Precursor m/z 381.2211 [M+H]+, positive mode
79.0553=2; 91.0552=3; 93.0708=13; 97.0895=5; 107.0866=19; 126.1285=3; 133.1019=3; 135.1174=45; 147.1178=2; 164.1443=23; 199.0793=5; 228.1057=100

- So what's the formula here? C20H32N2O3S
- Putative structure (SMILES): CC1(C)C2CCC13CS(=O)(=O)N(CC(=O)N(C1CCCC1)C1CC1)C3C2
- Instrument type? Bruker timsTOF Pro 2
- CE: 40 eV
- Collision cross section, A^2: 190.7
